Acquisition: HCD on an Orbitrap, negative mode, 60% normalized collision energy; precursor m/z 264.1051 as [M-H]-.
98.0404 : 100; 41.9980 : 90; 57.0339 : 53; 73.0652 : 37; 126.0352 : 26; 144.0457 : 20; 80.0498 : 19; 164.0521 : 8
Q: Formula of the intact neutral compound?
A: C11H17F2NO4
Q: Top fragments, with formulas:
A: 57.0339 C3H5O-; 41.9980 CNO-
Q: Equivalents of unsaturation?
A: 3
Q: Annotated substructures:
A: carboxylic acid, carbamate, pyrrolidine
Q: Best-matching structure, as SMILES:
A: CC1(C(=O)O)CC(F)(F)CN1C(=O)OC(C)(C)C
